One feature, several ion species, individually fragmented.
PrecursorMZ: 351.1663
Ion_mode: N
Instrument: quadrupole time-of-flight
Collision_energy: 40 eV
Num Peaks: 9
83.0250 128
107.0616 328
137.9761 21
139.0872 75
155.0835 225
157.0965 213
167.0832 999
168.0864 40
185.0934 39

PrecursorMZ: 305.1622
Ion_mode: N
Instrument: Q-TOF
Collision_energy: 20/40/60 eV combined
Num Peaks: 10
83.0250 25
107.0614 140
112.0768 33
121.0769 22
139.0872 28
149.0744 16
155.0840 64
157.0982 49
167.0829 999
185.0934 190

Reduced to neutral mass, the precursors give 306.1681 from 351.1663 as [M+HCOO]-; 306.1695 from 305.1622 as [M-H]-.
What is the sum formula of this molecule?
C15H22N4O3
Identify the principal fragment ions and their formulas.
from the [M-H]- precursor, 185.0934 C8H13N2O3-; 167.0829 C8H11N2O2-; 157.0982 C7H13N2O2-; 155.0840 C7H11N2O2-; 107.0614 C6H7N2-
Proposed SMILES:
Cc1nccnc1CCNC(=O)CN1CCCCC(O)C1=O
